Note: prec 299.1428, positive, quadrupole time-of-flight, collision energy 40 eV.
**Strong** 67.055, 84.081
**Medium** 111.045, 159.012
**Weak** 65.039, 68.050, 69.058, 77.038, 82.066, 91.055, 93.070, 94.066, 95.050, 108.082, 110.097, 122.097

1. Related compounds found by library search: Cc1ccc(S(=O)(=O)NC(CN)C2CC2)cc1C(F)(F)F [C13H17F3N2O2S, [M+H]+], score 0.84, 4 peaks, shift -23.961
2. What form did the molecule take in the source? [M+H]+
3. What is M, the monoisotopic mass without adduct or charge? 298.1351
4. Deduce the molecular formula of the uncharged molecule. C14H22N2O3S
5. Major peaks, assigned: 159.012 C6H7O3S+; 84.081 C5H10N+; 82.066 C5H8N+; 67.055 C5H7+; 65.039 C5H5+
6. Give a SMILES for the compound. Cc1cc(S(=O)(=O)N(C)C2CC3CCC(C2)N3)c(C)o1
